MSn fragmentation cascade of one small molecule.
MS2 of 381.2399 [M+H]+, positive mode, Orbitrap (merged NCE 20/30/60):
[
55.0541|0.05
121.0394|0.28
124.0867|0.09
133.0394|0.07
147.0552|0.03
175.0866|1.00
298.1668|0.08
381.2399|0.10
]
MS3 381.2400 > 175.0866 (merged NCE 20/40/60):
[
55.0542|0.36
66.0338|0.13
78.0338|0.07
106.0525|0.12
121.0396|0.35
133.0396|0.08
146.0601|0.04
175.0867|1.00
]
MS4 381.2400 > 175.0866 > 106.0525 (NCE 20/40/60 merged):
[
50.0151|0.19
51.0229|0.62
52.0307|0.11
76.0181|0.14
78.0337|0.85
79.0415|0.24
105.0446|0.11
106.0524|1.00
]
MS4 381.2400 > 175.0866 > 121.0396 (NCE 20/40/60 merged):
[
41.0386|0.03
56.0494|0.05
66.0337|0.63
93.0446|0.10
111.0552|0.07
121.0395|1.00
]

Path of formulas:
C21H29N6O+ -(C11H18N4)-> C10H11N2O+ -(C4H5O)-> C6H6N2+
C21H29N6O+ -(C11H18N4)-> C10H11N2O+ -(C4H6)-> C6H5N2O+
Question: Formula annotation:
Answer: C21H28N6O
Question: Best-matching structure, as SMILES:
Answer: n1nc(C2CCCCN2C(=O)c2ccc(NCC3CC3)nc2)n2c1CCCC2
